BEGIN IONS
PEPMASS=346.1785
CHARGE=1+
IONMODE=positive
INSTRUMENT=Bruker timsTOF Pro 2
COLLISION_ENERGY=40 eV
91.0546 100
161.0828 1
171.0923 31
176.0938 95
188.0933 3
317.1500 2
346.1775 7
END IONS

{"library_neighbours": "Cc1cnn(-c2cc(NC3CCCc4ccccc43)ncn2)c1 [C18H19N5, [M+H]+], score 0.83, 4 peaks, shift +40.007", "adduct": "[M+H]+", "candidate_formulas": "C19H19N7 (+3.0 ppm), C9H25FN7O4P (+6.5 ppm), C12H26ClF2N5O2 (-8.9 ppm); 46 CHNOPSFCl formulas within 10 ppm", "formula": "C19H19N7", "diagnostic_ions": "91.0546 = benzyl/tropylium", "rdbe": "14", "smiles": "c1cn(Cc2ccc(CNc3ccc4nnc(C5CC5)n4n3)cc2)cn1"}
